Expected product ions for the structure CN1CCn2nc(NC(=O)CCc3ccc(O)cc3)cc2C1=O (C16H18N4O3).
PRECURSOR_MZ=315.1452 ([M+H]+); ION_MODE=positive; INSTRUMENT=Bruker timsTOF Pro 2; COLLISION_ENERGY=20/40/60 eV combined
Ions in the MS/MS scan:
Product m/z,RelativeIntensity
77.039,0.05
96.057,0.04
107.050,0.45
110.071,0.17
167.093,0.47
191.092,0.12
209.104,0.12
315.145,1.00
